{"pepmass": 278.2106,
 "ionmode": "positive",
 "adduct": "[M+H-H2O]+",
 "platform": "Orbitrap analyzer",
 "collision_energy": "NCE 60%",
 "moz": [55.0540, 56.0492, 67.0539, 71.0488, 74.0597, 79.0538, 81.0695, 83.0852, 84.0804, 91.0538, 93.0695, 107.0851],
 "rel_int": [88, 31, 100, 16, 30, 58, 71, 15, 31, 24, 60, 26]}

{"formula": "C17H29NO3", "smiles": "CC(O)(CC(=O)NC1CCOC2(CCCCC2)C1)C1CC1"}
